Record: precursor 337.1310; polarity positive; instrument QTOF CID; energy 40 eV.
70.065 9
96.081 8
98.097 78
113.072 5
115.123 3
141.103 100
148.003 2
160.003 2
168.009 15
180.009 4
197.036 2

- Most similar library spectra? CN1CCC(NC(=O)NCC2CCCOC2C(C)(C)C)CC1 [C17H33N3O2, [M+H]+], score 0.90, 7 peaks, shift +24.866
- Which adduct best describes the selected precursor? [M+H]+
- Formula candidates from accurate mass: C16H21N2O4P (-0.5 ppm), C13H19F3N4OS (+1.7 ppm), C12H21ClF4N2O2 (+2.8 ppm), C17H21ClF4 (-9.1 ppm); 65 CHNOPSFCl formulas within 10 ppm
- Identify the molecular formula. C13H19F3N4OS
- Fragment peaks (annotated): 180.009 C6H5F3NS+; 168.009 C5H5F3NS+; 141.103 C7H13N2O+; 115.123 C6H15N2+; 113.072 C5H9N2O+; 98.097 C6H12N+; 96.081 C6H10N+; 70.065 C4H8N+
- what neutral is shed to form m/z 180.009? C7H15N3O
- Structure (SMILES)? FC(F)(F)c1csc(CCNC(=O)NC2CCN(C)CC2)n1
